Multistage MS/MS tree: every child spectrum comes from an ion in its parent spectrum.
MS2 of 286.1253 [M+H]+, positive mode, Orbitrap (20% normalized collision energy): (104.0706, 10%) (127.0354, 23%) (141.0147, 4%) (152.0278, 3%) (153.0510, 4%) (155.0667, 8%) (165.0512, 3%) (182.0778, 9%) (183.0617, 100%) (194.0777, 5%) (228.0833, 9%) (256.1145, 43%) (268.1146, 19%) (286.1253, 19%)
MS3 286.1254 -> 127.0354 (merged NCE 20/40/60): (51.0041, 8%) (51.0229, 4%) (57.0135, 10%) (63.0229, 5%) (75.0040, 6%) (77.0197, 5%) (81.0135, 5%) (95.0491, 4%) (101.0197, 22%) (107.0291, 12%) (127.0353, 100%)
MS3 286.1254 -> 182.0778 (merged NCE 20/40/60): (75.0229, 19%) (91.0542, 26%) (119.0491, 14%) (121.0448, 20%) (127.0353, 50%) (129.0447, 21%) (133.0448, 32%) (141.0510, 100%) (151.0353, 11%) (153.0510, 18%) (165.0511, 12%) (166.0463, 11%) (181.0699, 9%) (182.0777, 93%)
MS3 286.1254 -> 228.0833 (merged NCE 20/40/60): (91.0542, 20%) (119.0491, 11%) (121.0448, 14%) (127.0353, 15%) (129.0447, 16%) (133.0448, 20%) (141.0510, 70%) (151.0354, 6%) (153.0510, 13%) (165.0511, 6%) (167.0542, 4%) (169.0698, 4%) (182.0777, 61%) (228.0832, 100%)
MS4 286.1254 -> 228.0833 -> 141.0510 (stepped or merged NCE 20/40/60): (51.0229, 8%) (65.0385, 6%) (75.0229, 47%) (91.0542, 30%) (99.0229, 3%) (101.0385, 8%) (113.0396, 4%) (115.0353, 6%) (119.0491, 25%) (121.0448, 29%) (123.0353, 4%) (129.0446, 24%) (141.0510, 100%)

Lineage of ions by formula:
C14H18F2NO3+ -(C7H13NO3)-> C7H5F2+
C14H18F2NO3+ -(C4H8O3)-> C10H10F2N+
C14H18F2NO3+ -(C3H6O)-> C11H12F2NO2+ -(C3H5NO2)-> C8H7F2+
- Formula: C14H17F2NO3
- Structure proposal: C1CC(NCC(=O)OCC)C(c2ccc(F)c(F)c2)O1
- Putative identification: rac-ethyl 2-{[(2R,3S)-2-(3,4-difluorophenyl)oxolan-3-yl]amino}acetate
